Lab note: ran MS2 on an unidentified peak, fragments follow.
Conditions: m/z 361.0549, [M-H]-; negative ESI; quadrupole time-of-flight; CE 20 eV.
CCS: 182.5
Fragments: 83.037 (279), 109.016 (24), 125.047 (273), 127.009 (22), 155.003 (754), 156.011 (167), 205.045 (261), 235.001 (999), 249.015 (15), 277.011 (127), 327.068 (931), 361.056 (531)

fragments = 235.001 C10H7N2OS2-, 205.045 C10H9N2OS-, 155.003 C4H3N4OS-, 125.047 C4H5N4O-, 83.037 C2H3N4-
formula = C14H14N6O2S2
smiles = O=C(CSCc1nc2sc3c(c2c(=O)[nH]1)CCC3)Nc1nnc[nH]1
